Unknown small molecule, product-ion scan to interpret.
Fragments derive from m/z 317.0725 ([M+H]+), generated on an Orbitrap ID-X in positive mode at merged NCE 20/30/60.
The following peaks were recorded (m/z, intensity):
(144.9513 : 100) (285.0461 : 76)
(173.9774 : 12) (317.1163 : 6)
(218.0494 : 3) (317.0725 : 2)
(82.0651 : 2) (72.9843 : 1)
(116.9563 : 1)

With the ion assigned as [M+H]+, the free molecule has mass 317.0725 - 1.0073 = 316.0652.
Q: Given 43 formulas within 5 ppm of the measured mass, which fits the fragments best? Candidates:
C13H17ClN2O3S +1.2 ppm, 100%
C12H17N2O4PS +1.8 ppm, 100%
C9H18FN2O5PS -1.8 ppm, 100%
C7H18ClN6O2PS +4.5 ppm, 100%
Fragment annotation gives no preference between C13H17ClN2O3S and C12H17N2O4PS; C13H17ClN2O3S is the formula (+1.2 ppm, RDBE 6).
Diagnostic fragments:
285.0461 C12H14ClN2O2S+, loss of methanol (CH4O)
173.9774 C6H5ClNOS+, loss of C7H13NO2
144.9513 C5H2ClOS+, loss of C8H16N2O2
Assign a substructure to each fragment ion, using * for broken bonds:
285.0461 *C(=O)N1CCC(CNC(=O)c2ccc(Cl)s2)CC1
173.9774 *CNC(=O)c1ccc(Cl)s1
144.9513 *C(=O)c1ccc(Cl)s1
Note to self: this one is COC(=O)N1CCC(CNC(=O)c2ccc(Cl)s2)CC1, C13H17ClN2O3S.
